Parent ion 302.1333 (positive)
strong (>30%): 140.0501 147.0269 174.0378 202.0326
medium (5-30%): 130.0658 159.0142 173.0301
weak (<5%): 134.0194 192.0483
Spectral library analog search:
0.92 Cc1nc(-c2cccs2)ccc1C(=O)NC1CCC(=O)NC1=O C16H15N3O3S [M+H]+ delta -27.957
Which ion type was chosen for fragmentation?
[M+H]+
Monoisotopic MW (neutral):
301.1249
Q: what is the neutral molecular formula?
C16H19N3OS
Assign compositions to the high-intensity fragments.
202.0326 C11H8NOS+, 174.0378 C10H8NS+, 173.0301 C10H7NS+
Canonical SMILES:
Cc1nc(-c2ccsc2)ccc1C(=O)N1CCN(C)CC1
Which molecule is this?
1-methyl-4-[2-methyl-6-(thiophen-3-yl)pyridine-3-carbonyl]piperazine
Instrument:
Bruker timsTOF Pro 2
Collision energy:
40 eV
CCS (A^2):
182.1
